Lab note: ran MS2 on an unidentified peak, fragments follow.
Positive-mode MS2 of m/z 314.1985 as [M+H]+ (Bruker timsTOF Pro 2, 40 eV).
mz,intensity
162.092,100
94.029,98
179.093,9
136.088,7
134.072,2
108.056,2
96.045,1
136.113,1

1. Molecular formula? C17H23N5O
2. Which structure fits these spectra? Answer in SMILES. O=C(c1cccn1C1CCCC1)N1CCCCC1c1nc[nH]n1
